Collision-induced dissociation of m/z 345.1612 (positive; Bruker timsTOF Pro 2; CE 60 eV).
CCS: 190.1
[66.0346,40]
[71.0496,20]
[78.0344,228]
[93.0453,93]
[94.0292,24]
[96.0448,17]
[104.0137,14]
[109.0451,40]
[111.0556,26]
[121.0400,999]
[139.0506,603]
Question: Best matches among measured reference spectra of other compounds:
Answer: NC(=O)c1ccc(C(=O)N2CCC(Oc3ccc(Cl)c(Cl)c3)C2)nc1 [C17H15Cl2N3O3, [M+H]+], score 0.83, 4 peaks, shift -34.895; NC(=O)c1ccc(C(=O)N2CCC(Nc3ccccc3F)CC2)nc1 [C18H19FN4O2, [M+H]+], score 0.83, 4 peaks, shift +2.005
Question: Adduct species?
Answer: [M+H-2H2O]+
Question: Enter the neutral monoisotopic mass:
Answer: 380.1736
Question: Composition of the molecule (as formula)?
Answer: C22H24N2O4
Question: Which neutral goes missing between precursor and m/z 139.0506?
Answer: C16H14
Question: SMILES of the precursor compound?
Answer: Cc1ccccc1C(CC(=O)O)NC(=O)CCN1C(=O)CCc2ccccc21
